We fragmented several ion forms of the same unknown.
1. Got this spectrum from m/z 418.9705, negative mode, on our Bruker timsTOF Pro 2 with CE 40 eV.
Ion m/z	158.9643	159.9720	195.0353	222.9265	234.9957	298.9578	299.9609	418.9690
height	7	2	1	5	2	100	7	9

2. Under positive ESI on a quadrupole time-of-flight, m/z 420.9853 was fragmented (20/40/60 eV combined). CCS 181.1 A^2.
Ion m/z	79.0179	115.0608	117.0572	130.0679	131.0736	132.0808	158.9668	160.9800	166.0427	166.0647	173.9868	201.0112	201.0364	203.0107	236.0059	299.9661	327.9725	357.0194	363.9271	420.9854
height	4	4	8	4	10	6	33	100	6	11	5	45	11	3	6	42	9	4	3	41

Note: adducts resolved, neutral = 419.9778 from 418.9705 as [M-H]-, 419.9780 from 420.9853 as [M+H]+.
Q: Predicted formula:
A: C15H14Cl2N2O4S2
Q: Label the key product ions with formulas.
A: from the [M+H]+ precursor, 363.9271 C12H8Cl2NO4S2+; 299.9661 C12H8Cl2NO2S+
Q: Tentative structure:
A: O=S(=O)(Nc1cc(Cl)ccc1Cl)c1cccc(S(=O)(=O)NC2CC2)c1
